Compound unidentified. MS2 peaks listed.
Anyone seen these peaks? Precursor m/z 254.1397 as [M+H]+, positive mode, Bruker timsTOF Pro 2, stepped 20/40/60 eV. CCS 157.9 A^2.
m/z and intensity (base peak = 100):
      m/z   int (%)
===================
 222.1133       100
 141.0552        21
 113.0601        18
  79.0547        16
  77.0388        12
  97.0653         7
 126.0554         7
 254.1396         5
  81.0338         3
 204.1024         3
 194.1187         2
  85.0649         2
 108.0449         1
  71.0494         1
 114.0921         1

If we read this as [M+H]+, the neutral should be 254.1397 - 1.0073 = 253.1324 Da.
Filtering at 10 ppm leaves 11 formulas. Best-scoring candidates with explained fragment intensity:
C14H15N5 -1.3 ppm, 15%
C13H19NO4 +4.0 ppm, 99%
C11H21F2NOS +4.9 ppm, 68%
C11H16FN5O -5.8 ppm, 23%
C7H20N5O3P +8.1 ppm, 16%
Flag: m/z 113.0601 has no C11H21F2NOS-derived formula; C13H19NO4 gives C6H9O2+.
Record: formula C13H19NO4; mass accuracy +4.0 ppm; RDBE 5; chosen by fragment support.
How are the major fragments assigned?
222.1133 C12H16NO3+, loss of methanol (CH4O)
141.0552 C7H9O3+, loss of C6H11NO
126.0554 C6H8NO2+, loss of C7H12O2
113.0601 C6H9O2+, loss of C7H11NO2
97.0653 C6H9O+, loss of C7H11NO3
81.0338 C5H5O+, loss of C8H15NO3
79.0547 C6H7+, loss of C7H13NO4
77.0388 C6H5+, loss of C7H15NO4
Taken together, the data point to methyl 2-({7-oxabicyclo[2.2.1]heptan-2-yl}carbamoyl)cyclobutane-1-carboxylate (C13H19NO4; COC(=O)C1CCC1C(=O)NC1CC2CCC1O2).
